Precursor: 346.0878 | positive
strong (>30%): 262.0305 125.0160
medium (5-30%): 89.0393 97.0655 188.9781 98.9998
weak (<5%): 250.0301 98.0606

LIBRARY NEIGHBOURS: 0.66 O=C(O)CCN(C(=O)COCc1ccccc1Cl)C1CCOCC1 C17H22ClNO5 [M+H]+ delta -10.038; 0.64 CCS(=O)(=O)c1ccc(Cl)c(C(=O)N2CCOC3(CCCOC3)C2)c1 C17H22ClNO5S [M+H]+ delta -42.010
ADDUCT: [M+H]+
NEUTRAL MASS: 345.0802
CANDIDATE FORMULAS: C14H12FN7OS (-0.8 ppm), C12H15N3O9 (-0.9 ppm), C15H20ClNO4S (+1.1 ppm), C8H17ClFN7O3S (+5.5 ppm); 90 CHNOPSFCl formulas within 10 ppm
FORMULA: C15H20ClNO4S
FRAGMENTS: 262.0305 C10H13ClNO3S+, 188.9781 C7H6ClO2S+, 125.0160 C7H6Cl+, 97.0655 C6H9O+, 89.0393 C7H5+
GROUPS: sulfonamide; benzene ring; morpholine; aryl chloride
SMILES: Cc1cccc(Cl)c1S(=O)(=O)N1CCOC2(CCCOC2)C1
INSTRUMENT: Bruker timsTOF Pro 2
COLLISION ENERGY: 20/40/60 eV combined
CCS: 166.4
